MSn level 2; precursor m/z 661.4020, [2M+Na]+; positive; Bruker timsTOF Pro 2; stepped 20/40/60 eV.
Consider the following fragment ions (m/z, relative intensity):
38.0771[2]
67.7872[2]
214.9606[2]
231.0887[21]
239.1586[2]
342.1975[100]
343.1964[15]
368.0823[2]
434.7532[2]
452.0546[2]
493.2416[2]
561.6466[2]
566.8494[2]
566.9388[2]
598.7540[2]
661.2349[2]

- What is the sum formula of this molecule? C18H26FN3O
- Substructures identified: tertiary amine; urea; benzene ring; pyrrolidine; aryl fluoride
- Proposed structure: CN(C)C(CNC(=O)N1CCCC12CCC2)c1ccc(F)cc1
- Which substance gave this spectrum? N-[2-(dimethylamino)-2-(4-fluorophenyl)ethyl]-5-azaspiro[3.4]octane-5-carboxamide
